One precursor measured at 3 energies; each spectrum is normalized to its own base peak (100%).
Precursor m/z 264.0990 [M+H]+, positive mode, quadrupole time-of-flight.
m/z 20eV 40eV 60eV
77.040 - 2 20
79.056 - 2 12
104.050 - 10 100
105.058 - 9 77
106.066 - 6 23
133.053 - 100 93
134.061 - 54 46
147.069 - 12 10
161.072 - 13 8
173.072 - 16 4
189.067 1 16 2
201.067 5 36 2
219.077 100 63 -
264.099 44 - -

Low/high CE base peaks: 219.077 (C11H11N2O3+) / 104.050 (C7H6N+).
Q: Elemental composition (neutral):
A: C12H13N3O4
Q: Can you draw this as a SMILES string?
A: Cc1ccc2oc(C(=O)NC(CO)C(N)=O)cc2n1
